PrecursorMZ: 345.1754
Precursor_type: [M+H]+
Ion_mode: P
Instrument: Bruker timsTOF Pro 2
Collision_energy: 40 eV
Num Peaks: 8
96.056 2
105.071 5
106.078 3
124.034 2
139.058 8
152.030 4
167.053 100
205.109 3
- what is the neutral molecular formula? C18H24N4OS
- Write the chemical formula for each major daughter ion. 205.109 C10H13N4O+, 167.053 C9H11OS+, 139.058 C8H11S+
- Which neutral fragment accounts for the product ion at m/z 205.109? C8H12S
- Name: N-[1-(5-tert-butylthiophene-2-carbonyl)piperidin-4-yl]pyridazin-3-amine
- Annotated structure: CC(C)(C)c1ccc(C(=O)N2CCC(Nc3cccnn3)CC2)s1
